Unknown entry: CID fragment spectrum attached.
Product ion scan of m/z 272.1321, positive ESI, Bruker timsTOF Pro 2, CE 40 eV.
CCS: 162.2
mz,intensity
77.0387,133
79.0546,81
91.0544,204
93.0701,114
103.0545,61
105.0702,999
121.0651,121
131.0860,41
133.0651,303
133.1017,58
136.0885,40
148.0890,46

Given [M+H]+, one obtains M = 272.1321 - 1.0073 = 271.1248 Da.
formula_candidates=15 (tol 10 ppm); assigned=C13H21NO3S; error=+2.2 ppm; rdbe=4
What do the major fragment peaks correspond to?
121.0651 C8H9O+, loss of C5H13NO2S
105.0702 C8H9+, loss of C5H13NO3S
93.0701 C7H9+, loss of C6H13NO3S
91.0544 C7H7+, loss of C6H15NO3S; benzyl/tropylium
77.0387 C6H5+, loss of C7H17NO3S; phenyl
Annotation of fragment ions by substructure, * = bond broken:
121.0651 *c1cc(*)c(OC)cc1C
The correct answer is 2-methoxy-N,N,4-trimethyl-5-(propan-2-yl)benzene-1-sulfonamide, C13H21NO3S, SMILES COc1cc(C)c(C(C)C)cc1S(=O)(=O)N(C)C.
